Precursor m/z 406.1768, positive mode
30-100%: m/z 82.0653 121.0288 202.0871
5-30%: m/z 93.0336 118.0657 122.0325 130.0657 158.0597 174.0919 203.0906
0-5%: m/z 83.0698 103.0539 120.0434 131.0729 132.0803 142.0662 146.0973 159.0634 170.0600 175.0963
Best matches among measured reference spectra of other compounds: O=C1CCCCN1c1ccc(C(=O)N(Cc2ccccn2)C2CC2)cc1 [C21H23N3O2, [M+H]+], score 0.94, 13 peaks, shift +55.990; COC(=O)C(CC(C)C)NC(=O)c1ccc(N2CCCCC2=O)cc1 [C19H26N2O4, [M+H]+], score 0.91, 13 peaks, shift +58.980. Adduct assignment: [M+H]+. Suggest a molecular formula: C23H23N3O4. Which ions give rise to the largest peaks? 202.0871 C12H12NO2+; 174.0919 C11H12NO+; 158.0597 C10H8NO+; 146.0973 C10H12N+; 130.0657 C9H8N+; 118.0657 C8H8N+; 82.0653 C5H8N+. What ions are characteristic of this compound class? 130.0657 = indolylmethyl (quinolinium). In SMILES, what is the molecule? O=C(NC(Cc1c[nH]c2ccccc12)C(=O)O)c1ccc(N2CCCCC2=O)cc1. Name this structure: (2S)-3-(1H-indol-3-yl)-2-{[4-(2-oxopiperidin-1-yl)phenyl]formamido}propanoic acid. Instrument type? Bruker timsTOF Pro 2. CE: 60 eV. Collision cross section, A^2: 198.1.
